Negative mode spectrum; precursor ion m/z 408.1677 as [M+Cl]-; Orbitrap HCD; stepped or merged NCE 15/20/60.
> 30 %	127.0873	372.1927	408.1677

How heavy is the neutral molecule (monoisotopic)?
373.2002
What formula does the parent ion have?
C20H27ClN3O4-
What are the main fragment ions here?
372.1927 C20H26N3O4-; 127.0873 C6H11N2O-
Annotation, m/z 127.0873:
C6H11N2O-
So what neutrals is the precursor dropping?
ClH (hydrogen chloride) to 372.1927
State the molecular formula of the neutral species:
C20H27N3O4
From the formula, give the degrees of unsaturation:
9
Which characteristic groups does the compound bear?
amide, lactam, methoxy, benzene ring, piperidine
In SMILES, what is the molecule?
CCC(=O)N1CCCCC1C(=O)NC1CC(=O)N(c2cccc(OC)c2)C1
